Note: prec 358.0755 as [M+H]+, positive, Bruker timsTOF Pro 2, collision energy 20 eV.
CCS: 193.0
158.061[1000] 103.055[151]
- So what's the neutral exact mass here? 357.0671
- State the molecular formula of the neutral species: C18H15NO5S
- Label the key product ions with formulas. 158.061 C10H8NO+
- Tentative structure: CS(=O)(=O)c1cccc(C(=O)OCc2ncc(-c3ccccc3)o2)c1
